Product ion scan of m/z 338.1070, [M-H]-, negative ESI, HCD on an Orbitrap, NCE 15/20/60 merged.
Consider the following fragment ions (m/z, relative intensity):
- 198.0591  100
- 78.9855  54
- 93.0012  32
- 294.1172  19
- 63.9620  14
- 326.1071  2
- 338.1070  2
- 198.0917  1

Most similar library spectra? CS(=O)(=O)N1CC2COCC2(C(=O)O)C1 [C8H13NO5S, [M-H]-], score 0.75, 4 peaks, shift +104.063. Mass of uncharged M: 339.1140. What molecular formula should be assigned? C16H21NO5S. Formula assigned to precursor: C16H20NO5S-. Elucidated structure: CS(=O)(=O)CCc1ccc(NC(=O)C2(C(=O)O)CCCC2)cc1.
